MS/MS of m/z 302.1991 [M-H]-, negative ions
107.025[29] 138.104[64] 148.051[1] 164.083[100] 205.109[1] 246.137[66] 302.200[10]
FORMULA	C16H25N5O
PRECURSOR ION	C16H24N5O-
SMILES	C(C(=O)Nc1cc(C(C)(C)C)nn1C(C)(C)C)n1cccn1
INSTRUMENT	Bruker timsTOF Pro 2
COLLISION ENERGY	40 eV
CCS	182.2
